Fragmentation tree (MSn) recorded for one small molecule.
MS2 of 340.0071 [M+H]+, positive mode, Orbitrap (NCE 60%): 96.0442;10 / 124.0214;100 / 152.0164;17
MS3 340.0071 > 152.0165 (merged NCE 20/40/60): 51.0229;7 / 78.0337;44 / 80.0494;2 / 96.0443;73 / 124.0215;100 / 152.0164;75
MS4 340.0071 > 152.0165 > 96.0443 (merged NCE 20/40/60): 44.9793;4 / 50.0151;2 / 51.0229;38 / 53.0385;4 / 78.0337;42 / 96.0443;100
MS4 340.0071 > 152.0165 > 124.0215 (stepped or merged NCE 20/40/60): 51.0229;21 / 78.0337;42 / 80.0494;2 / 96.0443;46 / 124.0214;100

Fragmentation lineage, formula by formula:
C14H12Cl2N3OS+ -(C7H6Cl2N2)-> C7H6NOS+ -(C2S)-> C5H6NO+
C14H12Cl2N3OS+ -(C7H6Cl2N2)-> C7H6NOS+ -(CO)-> C6H6NS+
1. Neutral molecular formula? C14H11Cl2N3OS
2. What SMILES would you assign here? O=C(CSc1ccccn1)NN=Cc1ccc(Cl)c(Cl)c1
3. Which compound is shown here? N'-(3,4-dichlorobenzylidene)-2-(2-pyridinylsulfanyl)acetohydrazide
